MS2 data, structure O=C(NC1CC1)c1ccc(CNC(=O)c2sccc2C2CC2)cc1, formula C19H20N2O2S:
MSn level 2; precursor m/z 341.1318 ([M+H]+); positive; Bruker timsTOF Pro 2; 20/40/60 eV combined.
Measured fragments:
77.0398|55
90.0472|33
105.0343|87
118.0422|43
123.0270|289
128.0626|75
129.0703|92
132.0451|68
146.0970|67
151.0218|199
284.0741|1000
341.1312|77
CCS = 192.9
